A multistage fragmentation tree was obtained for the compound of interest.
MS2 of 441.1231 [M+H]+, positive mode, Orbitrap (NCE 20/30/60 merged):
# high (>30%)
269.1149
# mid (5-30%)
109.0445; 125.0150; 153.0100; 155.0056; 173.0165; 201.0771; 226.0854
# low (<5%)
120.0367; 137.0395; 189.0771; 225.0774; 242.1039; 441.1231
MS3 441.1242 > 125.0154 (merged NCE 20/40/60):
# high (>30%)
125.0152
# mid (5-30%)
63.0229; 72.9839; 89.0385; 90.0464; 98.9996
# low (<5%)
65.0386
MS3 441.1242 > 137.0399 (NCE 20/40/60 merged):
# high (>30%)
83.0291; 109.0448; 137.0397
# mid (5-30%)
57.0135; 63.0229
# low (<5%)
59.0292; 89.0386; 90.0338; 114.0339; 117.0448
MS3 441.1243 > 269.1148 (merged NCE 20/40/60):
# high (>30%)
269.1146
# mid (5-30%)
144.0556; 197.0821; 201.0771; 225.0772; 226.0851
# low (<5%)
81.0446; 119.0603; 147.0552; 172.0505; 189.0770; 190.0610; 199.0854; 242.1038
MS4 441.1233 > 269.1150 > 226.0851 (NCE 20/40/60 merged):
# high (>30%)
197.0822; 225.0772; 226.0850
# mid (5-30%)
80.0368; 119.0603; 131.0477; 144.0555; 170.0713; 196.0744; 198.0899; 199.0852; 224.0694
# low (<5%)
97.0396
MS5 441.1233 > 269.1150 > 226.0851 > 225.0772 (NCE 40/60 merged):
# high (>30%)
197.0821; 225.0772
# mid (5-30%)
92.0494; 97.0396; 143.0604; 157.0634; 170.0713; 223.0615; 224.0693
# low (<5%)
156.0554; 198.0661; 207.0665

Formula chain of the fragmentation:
C21H19ClFN6O2+ -(C14H13FN6O2)-> C7H6Cl+
C21H19ClFN6O2+ -(C13H13ClN6O)-> C8H6FO+
C21H19ClFN6O2+ -(C8H6ClFO)-> C13H13N6O+ -(CH3N2)-> C12H10N4O+ -(H)-> C12H9N4O+
1. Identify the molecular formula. C21H18ClFN6O2
2. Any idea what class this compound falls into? Diazines / Pyrimidines and pyrimidine derivatives
3. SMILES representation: Cn1nccc1Nc1nccc(-c2ccn(C(CO)c3ccc(Cl)c(F)c3)c(=O)c2)n1
4. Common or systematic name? Ravoxertinib
